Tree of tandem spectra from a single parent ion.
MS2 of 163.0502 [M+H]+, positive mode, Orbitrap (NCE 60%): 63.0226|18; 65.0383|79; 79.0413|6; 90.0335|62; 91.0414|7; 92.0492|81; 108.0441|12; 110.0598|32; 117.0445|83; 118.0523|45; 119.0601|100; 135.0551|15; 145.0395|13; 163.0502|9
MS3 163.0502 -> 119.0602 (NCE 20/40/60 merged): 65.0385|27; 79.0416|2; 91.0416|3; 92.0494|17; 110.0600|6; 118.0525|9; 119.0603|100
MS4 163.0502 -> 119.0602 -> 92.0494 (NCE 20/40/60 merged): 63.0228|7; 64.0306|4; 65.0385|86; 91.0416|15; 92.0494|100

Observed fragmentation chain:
C8H7N2O2+ -(CO2)-> C7H7N2+ -(CHN)-> C6H6N+
1. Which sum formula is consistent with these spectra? C8H6N2O2
2. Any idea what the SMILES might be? O=C(O)c1c[nH]c2ncccc12
